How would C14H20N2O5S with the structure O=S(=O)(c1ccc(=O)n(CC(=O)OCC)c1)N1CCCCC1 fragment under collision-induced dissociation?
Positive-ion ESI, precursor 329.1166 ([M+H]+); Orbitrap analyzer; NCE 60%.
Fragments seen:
high (30-100%): [80.0493 [C5H6N+] 84.0806 [C5H10N+] 108.0442 [C6H6NO+] 124.0391 [C6H6NO2+] 161.1071 163.1228 191.1177 255.0797 [C11H15N2O3S+]]
mid (5-30%): [53.0385 [C4H5+] 95.0602 96.0442 [C5H6NO+] 107.0602 148.0425 [C5H10NO2S+] 162.0912 164.1069 172.0063 [C6H6NO3S+]]
